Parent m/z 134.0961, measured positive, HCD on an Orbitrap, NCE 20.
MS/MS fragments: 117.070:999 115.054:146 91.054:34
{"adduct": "[M+H]+", "neutral_losses": "H3N (ammonia) to 117.070", "formula": "C9H11N", "smiles": "c1ccc(C2CC2N)cc1"}
